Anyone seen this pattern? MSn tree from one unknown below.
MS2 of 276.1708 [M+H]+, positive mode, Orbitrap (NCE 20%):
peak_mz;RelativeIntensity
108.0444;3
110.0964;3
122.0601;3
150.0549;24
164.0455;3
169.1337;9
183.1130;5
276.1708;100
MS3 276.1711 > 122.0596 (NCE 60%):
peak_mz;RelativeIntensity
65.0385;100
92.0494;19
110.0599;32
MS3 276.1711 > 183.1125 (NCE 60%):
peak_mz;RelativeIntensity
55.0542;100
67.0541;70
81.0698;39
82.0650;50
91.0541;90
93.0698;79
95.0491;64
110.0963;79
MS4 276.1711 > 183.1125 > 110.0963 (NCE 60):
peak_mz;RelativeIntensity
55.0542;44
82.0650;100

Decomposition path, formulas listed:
C15H22N3O2+ -(C8H14N2O)-> C7H8NO+
C15H22N3O2+ -(C6H7N)-> C9H15N2O2+ -(C2H3NO2)-> C7H12N+
Formula	C15H21N3O2
Smiles	C(OCc1ccccn1)C(=O)NC12CCCC1NCC2
